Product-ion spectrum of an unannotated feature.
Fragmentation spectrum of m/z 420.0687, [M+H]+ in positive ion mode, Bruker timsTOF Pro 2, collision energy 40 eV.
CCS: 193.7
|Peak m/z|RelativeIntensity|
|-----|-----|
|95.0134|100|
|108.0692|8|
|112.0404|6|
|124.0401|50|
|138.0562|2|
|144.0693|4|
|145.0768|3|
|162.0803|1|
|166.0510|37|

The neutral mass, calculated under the [M+H]+ assumption, is 420.0687 - 1.0073 = 419.0614 Da.
Of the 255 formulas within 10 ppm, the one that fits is C18H17N3O5S2 (+1.1 ppm, RDBE 12).
Key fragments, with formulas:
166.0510 C8H8NO3+, loss of C10H10N2O2S2
124.0401 C6H6NO2+, loss of C12H12N2O3S2
112.0404 C5H6NO2+, loss of C13H12N2O3S2
108.0692 C6H8N2+, loss of C12H10NO5S2
95.0134 C5H3O2+, loss of C13H15N3O3S2
Formula C18H17N3O5S2 - structure O=C(CCNC(=O)c1ccoc1)Nc1ccccc1NS(=O)(=O)c1cccs1.
